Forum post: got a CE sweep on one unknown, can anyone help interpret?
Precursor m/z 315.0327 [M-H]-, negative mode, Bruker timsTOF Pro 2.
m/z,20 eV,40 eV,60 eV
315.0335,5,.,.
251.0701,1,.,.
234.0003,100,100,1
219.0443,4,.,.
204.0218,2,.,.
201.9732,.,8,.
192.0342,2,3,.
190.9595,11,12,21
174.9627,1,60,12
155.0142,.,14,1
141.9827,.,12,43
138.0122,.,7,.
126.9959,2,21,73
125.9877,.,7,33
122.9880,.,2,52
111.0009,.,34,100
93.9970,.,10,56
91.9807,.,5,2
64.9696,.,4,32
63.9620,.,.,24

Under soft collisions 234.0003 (C8H9ClNO3S-) leads; under hard collisions 111.0009 (C6H4Cl-) leads.
What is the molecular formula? C11H13ClN4O3S. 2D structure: COc1ccc(Cl)cc1S(=O)(=O)N(C)Cc1nnc[nH]1.
